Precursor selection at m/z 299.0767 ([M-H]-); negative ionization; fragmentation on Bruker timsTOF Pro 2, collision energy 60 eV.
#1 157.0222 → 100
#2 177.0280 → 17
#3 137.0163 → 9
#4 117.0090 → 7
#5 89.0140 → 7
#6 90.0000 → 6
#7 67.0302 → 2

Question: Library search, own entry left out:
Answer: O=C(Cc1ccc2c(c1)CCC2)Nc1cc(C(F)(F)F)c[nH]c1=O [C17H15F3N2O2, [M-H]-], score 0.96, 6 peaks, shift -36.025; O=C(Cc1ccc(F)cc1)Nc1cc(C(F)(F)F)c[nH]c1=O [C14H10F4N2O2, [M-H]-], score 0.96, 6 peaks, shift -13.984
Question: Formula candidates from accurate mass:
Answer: C12H11F3N4O2 (+1.9 ppm), C12H19F3OS2 (+3.4 ppm), C11H16ClF3N2O2 (-4.2 ppm), C18H9FN4 (+9.5 ppm); 47 CHNOPSFCl formulas within 10 ppm
Question: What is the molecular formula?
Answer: C12H11F3N4O2
Question: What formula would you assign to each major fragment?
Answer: 177.0280 C6H4F3N2O-; 157.0222 C6H3F2N2O-; 117.0090 C6HN2O-; 89.0140 C5HN2-
Question: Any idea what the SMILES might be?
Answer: CC(C(=O)Nc1cc(C(F)(F)F)c[nH]c1=O)n1ccnc1
Question: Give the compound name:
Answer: 2-(1H-imidazol-1-yl)-N-[2-oxo-5-(trifluoromethyl)-1,2-dihydropyridin-3-yl]propanamide
